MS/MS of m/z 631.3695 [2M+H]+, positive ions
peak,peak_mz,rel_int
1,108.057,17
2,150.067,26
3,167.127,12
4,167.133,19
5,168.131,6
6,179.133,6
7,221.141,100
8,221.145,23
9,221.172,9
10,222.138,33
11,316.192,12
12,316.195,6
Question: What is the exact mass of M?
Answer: 315.1808
Question: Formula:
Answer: C15H21N7O
Question: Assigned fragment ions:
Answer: 221.141 C11H17N4O+, 150.067 C7H8N3O+, 108.057 C5H6N3+
Question: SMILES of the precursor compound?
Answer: CC(C)c1nnc2n1CCN(C(=O)CCNc1ncccn1)C2
Question: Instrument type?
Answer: Bruker timsTOF Pro 2
Question: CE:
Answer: 60 eV
